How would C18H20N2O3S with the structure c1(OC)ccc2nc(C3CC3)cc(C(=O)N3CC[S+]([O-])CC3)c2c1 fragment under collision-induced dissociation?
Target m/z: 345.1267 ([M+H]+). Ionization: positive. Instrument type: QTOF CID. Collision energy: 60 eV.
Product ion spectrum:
156.0808 25 C11H10N+
170.0965 13 C12H12N+
171.1047 100 C12H13N+
182.0964 30 C13H12N+
183.0675 11 C12H9NO+
183.1044 41
184.0751 17 C12H10NO+
194.0968 13
198.0914 25 C13H12NO+
199.0985 43 C13H13NO+
210.0900 11 C14H12NO+
212.1072 42
214.1228 25
224.0962 63
226.1209 15
239.1185 45 C15H15N2O+
CCS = 181.0
